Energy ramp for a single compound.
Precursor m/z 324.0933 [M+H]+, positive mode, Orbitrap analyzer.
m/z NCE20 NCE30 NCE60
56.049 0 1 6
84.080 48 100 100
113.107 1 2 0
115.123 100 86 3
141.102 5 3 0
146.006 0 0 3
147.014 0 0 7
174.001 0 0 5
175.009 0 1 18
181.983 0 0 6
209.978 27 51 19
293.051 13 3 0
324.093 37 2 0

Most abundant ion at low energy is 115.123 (C6H15N2+); at high energy it is 84.080 (C5H10N+).
Question: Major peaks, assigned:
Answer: 293.051 C14H14ClN2OS+; 209.978 C9H5ClNOS+; 115.123 C6H15N2+; 84.080 C5H10N+
Question: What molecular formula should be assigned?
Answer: C15H18ClN3OS
Question: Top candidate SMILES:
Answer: C1CCC(NC)CN1C(=O)c1c[nH]cc1-c1ccc(Cl)s1
